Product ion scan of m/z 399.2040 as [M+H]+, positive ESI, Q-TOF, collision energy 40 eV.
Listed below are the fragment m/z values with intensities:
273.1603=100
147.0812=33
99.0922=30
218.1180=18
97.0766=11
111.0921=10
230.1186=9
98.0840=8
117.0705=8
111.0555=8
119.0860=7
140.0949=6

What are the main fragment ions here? 273.1603 C16H21N2O2+, 147.0812 C10H11O+, 99.0922 C5H11N2+. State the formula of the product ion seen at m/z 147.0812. C10H11O+. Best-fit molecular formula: C21H26N4O4. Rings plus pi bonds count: 11. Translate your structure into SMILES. Cc1cc(NC(=O)CN2CCN(C(=O)COc3ccc4c(c3)CCC4)CC2)no1.
